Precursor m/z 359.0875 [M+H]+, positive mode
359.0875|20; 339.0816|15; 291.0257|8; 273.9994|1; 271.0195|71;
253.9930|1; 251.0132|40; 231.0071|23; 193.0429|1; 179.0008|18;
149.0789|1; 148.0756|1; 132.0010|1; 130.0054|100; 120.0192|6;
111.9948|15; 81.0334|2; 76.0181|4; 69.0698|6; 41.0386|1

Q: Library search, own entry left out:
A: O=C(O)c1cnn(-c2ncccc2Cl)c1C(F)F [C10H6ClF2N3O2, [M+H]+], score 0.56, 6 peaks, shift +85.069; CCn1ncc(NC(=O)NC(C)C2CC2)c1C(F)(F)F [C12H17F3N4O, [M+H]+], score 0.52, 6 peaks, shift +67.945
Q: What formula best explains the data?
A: C15H14ClF3N4O
Q: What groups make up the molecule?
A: amide, pyridine, pyrazole, trifluoromethyl, aryl chloride
Q: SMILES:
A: n1cccc(Cl)c1-n1ncc(C(=O)NC2CCCC2)c1C(F)(F)F
Q: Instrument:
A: Orbitrap ID-X
Q: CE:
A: stepped or merged NCE 20/30/60
